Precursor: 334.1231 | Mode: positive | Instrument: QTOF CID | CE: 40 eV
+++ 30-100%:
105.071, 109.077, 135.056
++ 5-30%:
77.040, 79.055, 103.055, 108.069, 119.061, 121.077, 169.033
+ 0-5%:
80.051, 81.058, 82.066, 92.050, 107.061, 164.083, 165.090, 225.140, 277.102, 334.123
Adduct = [M+H]+
Formula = C16H19N3O3S
Smiles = Cc1ccc(C)c(S(=O)(=O)NCC(=O)Nc2ccc(C)nc2)c1
Name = 2-(2,5-dimethylbenzenesulfonamido)-N-(6-methylpyridin-3-yl)acetamide
